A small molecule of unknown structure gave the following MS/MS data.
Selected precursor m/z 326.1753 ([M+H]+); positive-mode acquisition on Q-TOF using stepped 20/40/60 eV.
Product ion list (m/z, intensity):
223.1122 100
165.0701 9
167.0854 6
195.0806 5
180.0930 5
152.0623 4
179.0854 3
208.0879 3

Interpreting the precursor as [M+H]+ gives M = 326.1753 - 1.0073, i.e. 325.1680 Da.
formula_candidates=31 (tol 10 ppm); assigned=C20H23NO3; error=+0.7 ppm; rdbe=10
Taking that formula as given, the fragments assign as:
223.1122 C16H15O+, loss of C4H9NO2
195.0806 C14H11O+, loss of C6H13NO2
180.0930 C14H12+, loss of C6H12NO3
167.0854 C13H11+, loss of C7H13NO3
165.0701 C13H9+, loss of C7H15NO3
Fragment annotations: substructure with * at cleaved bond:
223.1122 *Cc1ccc(-c2ccc3c(c2)CC(C)O3)cc1
195.0806 *c1ccc(-c2ccc3c(c2)CC(*)O3)cc1
Everything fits CC1Cc2cc(-c3ccc(CNC(=O)C(C)(C)O)cc3)ccc2O1, a C20H23NO3 molecule.
